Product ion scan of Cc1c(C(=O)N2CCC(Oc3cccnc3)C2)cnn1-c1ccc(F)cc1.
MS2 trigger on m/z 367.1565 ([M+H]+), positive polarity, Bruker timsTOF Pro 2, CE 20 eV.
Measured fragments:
m/z 96.0451 <24>, 191.0821 <3>, 203.0619 <42>, 272.1200 <54>, 367.1575 <100>.
